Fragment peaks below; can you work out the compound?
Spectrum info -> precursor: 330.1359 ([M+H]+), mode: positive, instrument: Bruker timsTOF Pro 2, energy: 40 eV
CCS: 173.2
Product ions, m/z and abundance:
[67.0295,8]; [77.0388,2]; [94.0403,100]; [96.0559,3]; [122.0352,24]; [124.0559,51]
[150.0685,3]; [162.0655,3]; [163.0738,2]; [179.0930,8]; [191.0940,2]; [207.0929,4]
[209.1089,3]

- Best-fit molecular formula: C16H16FN5O2
- What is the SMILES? CN(C(=O)c1nccnc1N)C1CCN(c2ccccc2F)C1=O
